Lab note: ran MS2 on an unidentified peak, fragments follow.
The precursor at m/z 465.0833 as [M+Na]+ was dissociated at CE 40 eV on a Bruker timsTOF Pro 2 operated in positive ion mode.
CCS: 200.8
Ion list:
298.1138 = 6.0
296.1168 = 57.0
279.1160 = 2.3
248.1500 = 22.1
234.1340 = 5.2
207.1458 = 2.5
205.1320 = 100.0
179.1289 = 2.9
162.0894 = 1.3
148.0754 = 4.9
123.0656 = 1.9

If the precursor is [M+Na]+, then M = 465.0833 - 22.9892 = 442.0941 Da.
Elemental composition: C19H27BrN2O3S, +3.4 ppm, RDBE 7.
My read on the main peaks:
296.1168 C12H21N2NaO3S+, loss of C7H6Br
205.1320 C10H18N2NaO+, loss of C9H9BrO2S
148.0754 C9H10NO+, loss of C10H17BrNNaO2S
Matched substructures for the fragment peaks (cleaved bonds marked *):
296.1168 *S(=O)CC(=O)N1CCCC(CNC(=O)C(C)C)C1
205.1320 *N1CCCC(CNC(=O)C(C)C)C1
The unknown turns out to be N-[(1-{2-[(4-bromophenyl)methanesulfinyl]acetyl}piperidin-3-yl)methyl]-2-methylpropanamide; its formula is C19H27BrN2O3S and its SMILES is S(=O)(CC(=O)N1CCCC(CNC(=O)C(C)C)C1)Cc1ccc(Br)cc1.
